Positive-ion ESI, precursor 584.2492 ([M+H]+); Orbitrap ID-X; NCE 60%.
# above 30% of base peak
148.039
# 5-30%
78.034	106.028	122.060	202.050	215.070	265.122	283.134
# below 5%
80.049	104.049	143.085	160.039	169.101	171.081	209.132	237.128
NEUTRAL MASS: 583.2417
FRAGMENTS: 202.050 C11H8NO3+; 80.049 C5H6N+; 78.034 C5H4N+
FORMULA: C31H37NO10
NAME: Pyripyropene A
SMILES: CC(=O)OCC1(C)C(OC(C)=O)CCC2(C)C1CC(OC(C)=O)C1(C)Oc3cc(-c4cccnc4)oc(=O)c3C(O)C21
